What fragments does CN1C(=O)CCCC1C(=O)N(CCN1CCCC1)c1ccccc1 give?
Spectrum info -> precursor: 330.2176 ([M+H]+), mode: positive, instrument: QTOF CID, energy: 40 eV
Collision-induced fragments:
strong (over 30%): [148.0763 [C9H10NO+]	112.0760 [C6H10NO+]]
medium (5 to 30%): [120.0812 [C8H10N+]	84.0810 [C5H10N+]]
weak (up to 5%): [98.0962 [C6H12N+]]
